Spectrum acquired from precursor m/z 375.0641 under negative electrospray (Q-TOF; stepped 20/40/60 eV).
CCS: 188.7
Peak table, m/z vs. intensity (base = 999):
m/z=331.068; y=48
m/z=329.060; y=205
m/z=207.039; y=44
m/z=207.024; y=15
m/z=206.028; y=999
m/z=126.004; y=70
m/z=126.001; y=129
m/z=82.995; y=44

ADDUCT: [M+HCOO]-
FORMULA: C16H14N2O4S
SMILES: O=C(NCc1ccco1)c1ccc(C(=O)NCc2ccco2)s1
